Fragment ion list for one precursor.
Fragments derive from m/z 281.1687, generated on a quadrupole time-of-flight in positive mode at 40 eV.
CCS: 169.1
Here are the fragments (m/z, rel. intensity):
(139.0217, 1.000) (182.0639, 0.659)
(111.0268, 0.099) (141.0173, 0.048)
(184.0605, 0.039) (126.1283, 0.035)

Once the [M+H]+ adduct is accounted for, M = 281.1687 - 1.0073 = 280.1614 Da.
10 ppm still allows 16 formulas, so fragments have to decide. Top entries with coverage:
C15H24N2OS +1.7 ppm, 95%
C10H19F3N6 -3.2 ppm, 2%
C12H22F2N2O3 +5.6 ppm, 2%
C11H24N2O6 -7.2 ppm, 2%
C8H21FN8S +7.3 ppm, 7%
C15H24N2OS accounts for the largest share of fragment intensity and is selected (+1.7 ppm, RDBE 5).
Diagnostic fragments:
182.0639 C9H12NOS+, loss of C6H13N
139.0217 C7H7OS+, loss of C8H18N2
126.1283 C8H16N+, loss of C7H9NOS
111.0268 C6H7S+, loss of C9H18N2O
The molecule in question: 2,5-dimethyl-N-[2-(3-methylpiperidin-1-yl)ethyl]thiophene-3-carboxamide (C15H24N2OS), SMILES Cc1cc(C(=O)NCCN2CCCC(C)C2)c(C)s1.
